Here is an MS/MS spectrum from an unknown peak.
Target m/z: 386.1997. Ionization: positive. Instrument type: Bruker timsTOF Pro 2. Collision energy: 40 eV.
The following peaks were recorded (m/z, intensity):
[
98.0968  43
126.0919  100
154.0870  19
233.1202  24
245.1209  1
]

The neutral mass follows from [M+H]+ as 386.1997 - 1.0073 = 385.1924 Da.
Elemental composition C20H24FN5O2 (+2.6 ppm, RDBE 11), picked from 58 formulas within 10 ppm.
Peak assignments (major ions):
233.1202 C12H14FN4+, loss of C8H11NO2
154.0870 C8H12NO2+, loss of C12H13FN4
126.0919 C7H12NO+, loss of C13H13FN4O
98.0968 C6H12N+, loss of C14H13FN4O2
The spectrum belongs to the C20H24FN5O2 compound O=C1CCCCCN1CC(=O)N1CCn2c(Cc3cccc(F)c3)nnc2C1.
